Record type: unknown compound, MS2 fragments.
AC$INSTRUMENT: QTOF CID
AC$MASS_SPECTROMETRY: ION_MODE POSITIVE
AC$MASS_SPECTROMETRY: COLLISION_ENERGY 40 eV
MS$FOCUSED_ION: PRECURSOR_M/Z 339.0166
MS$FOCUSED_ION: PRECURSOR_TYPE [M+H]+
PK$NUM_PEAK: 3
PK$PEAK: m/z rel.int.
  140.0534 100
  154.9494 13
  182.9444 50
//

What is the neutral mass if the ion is [M+H]+? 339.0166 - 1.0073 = 338.0093 Da.
Allowing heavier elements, C14H15BrN2OS fits at +1.4 ppm (RDBE 8).
Annotated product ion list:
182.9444 C7H4BrO+, loss of C7H12N2S
154.9494 C6H4Br+, loss of C8H12N2OS
140.0534 C7H10NS+, loss of C7H6BrNO
Here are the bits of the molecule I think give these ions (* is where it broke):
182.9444 *C(=O)c1ccccc1Br
154.9494 *c1ccccc1Br
140.0534 *CC(C)c1nc(C)cs1
Confirmed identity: 2-bromo-N-[2-(4-methyl-1,3-thiazol-2-yl)propyl]benzamide, C14H15BrN2OS, Cc1csc(C(C)CNC(=O)c2ccccc2Br)n1
